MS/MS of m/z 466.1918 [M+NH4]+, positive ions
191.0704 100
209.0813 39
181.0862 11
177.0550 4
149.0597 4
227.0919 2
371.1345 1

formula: C19H28O12
precursor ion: C19H32NO12+
fragments: 209.0813 C11H13O4+; 191.0704 C11H11O3+; 181.0862 C10H13O3+; 177.0550 C10H9O3+; 149.0597 C9H9O2+
smiles: COC(=O)C1=COC(OC2OC(CO)C(O)C(O)C2O)C2C1C(O)CC2(C)OC(C)=O
name: 8-O-Acetyl shanzhiside methyl ester
reported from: Barleria lupulina, Barleria prionitis and others
instrument: Orbitrap ID-X
collision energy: NCE 15%
